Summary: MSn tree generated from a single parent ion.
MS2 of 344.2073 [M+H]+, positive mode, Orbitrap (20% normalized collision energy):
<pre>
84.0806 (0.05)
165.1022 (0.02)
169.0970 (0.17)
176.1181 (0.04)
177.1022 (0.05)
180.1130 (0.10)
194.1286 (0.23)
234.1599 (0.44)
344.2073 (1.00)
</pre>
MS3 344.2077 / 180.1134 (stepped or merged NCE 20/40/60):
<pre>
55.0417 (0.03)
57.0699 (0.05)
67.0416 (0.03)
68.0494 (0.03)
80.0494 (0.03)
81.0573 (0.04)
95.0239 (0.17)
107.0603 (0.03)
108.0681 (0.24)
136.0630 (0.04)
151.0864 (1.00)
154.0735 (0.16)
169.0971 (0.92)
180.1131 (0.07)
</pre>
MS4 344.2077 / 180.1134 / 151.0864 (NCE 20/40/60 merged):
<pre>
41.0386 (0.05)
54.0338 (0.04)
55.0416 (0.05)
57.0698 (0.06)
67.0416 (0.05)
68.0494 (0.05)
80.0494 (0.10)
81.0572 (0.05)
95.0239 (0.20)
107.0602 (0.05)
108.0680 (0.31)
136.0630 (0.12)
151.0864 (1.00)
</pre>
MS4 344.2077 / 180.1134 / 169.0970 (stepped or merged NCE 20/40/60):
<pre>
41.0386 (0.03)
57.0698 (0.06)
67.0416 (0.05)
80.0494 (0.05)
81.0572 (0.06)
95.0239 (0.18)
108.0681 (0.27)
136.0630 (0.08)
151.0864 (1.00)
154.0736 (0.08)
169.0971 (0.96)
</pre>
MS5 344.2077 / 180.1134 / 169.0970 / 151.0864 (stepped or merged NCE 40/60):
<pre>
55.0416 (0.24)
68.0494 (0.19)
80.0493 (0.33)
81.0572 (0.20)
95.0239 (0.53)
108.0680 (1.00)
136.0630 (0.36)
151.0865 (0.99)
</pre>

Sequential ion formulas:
C18H26N5O2+, minus C9H12N2O gives C9H14N3O+, minus CH3N gives C8H11N2O+
formula: C18H25N5O2
smiles: Cc1ccc(OCC2CCN(C(=O)c3cc(C(C)(C)C)[nH]n3)C2)nn1
